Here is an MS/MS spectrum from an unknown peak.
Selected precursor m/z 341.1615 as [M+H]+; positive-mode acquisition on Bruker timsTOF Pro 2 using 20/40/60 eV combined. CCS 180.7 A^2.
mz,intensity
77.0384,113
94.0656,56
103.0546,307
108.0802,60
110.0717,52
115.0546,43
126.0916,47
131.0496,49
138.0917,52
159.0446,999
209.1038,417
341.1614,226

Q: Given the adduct [M+H]+, what is the neutral mass? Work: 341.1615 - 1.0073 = 340.1542 Da.
There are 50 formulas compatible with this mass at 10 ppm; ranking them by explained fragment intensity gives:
C15H21FN4O4 -1.4 ppm, 100%
C11H17FN10O2 +6.5 ppm, 100%
C11H20N10OS 0.0 ppm, 97%
C18H20N4O3 +2.0 ppm, 97%
Tied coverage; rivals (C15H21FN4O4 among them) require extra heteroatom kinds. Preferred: C18H20N4O3, +2.0 ppm, RDBE 11.
Which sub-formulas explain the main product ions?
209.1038 C9H13N4O2+, loss of C9H8O
159.0446 C10H7O2+, loss of C8H14N4O
131.0496 C9H7O+, loss of C9H14N4O2
115.0546 C9H7+, loss of C9H14N4O3
110.0717 C5H8N3+, loss of C13H13NO3
103.0546 C8H7+, loss of C10H14N4O3
94.0656 C6H8N+, loss of C12H13N3O3
77.0384 C6H5+, loss of C12H16N4O3; phenyl
Which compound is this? 4-[(3S,4S)-4-methoxy-1-(3-methyl-1-benzofuran-2-carbonyl)pyrrolidin-3-yl]-1-methyl-1H-1,2,3-triazole, C18H20N4O3, SMILES n1nc(C2CN(C(=O)c3oc4ccccc4c3C)CC2OC)cn1C.
